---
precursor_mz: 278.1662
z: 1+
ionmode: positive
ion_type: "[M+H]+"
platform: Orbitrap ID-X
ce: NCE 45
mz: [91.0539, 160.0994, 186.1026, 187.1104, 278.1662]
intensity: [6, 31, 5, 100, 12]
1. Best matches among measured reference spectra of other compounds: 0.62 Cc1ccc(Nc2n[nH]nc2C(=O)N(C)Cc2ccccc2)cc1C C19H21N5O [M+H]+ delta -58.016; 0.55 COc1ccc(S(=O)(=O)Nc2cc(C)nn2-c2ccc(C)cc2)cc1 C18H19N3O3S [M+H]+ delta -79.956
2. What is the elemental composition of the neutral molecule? C18H19N3
3. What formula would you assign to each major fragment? 187.1104 C11H13N3+; 186.1026 C11H12N3+; 91.0539 C7H7+
4. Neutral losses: C7H8 (toluene) to 186.1026
5. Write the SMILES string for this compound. c1ccc(-c2nc(C)c(C)[nH]2)cc1NCc1ccccc1
